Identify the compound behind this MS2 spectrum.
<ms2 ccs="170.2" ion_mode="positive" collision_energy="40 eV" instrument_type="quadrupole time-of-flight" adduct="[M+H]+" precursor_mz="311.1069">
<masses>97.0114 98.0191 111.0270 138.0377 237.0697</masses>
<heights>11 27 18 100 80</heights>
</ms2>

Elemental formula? C14H18N2O4S
Resolved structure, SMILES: CCOC(=O)C(C)(C)c1csc(CN2C(=O)CCC2=O)n1
